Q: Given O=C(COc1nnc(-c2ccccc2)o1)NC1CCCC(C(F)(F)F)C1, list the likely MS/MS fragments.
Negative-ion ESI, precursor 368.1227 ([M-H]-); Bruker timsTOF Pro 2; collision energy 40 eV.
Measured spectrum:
Minor (below 5%):
201.086; 194.080 [C8H11F3NO-]; 222.080; 77.039 [C6H5-]; 325.119; 160.039 [C9H6NO2-]; 222.075 [C9H11F3NO2-]
Intermediate (5-30%):
221.091; 102.036; 97.004 [C3HN2O2-]; 132.045; 270.110; 126.073 [C7H9FN-]
Dominant (above 30% of base peak):
248.078; 120.046
